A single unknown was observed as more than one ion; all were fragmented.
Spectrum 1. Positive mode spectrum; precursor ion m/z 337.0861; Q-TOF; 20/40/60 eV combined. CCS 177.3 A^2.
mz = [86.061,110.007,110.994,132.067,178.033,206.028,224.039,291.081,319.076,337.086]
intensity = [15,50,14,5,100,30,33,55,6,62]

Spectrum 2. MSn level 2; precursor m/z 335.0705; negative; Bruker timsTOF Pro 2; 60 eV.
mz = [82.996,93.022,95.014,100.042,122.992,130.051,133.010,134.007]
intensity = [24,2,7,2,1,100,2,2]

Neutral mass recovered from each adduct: 336.0788 from 337.0861 as [M+H]+; 336.0778 from 335.0705 as [M-H]-.
Composition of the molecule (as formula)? C15H16N2O5S. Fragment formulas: from the [M+H]+ precursor, 291.081 C14H15N2O3S+; 206.028 C10H8NO2S+; 178.033 C9H8NOS+; 110.994 C4HNO3+; 86.061 C4H8NO+. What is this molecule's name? 4-{2-[5-methyl-2-(thiophen-2-yl)-1,3-oxazol-4-yl]acetyl}morpholine-3-carboxylic acid. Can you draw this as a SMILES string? O1CCN(C(=O)Cc2nc(-c3cccs3)oc2C)C(C(=O)O)C1.
